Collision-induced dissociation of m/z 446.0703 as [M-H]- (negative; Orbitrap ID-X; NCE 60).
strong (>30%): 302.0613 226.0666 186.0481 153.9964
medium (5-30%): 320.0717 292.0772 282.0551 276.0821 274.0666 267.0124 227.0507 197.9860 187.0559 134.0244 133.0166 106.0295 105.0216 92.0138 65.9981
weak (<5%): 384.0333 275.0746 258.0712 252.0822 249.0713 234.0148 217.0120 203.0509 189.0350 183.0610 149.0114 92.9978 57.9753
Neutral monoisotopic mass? 447.0788. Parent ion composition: C21H17FNO7S-. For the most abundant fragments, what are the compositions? 384.0333 C19H11FNO5S-, 197.9860 C7H4NO4S-, 186.0481 C12H7FO-, 153.9964 C6H4NO2S-, 134.0244 C7H4NO2-, 133.0166 C7H3NO2-, 106.0295 C6H4NO-, 105.0216 C6H3NO-. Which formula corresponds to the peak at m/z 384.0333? C19H11FNO5S-. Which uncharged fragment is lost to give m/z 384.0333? C2H6O2. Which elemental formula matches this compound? C21H18FNO7S. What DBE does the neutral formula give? 13. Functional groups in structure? ester, phenol, alcohol, aniline nitrogen, sulfonamide, benzene ring, aryl fluoride. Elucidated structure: O=C(OCCO)c1ccc(NS(=O)(=O)c2cccc(-c3cc(F)ccc3O)c2)cc1O.
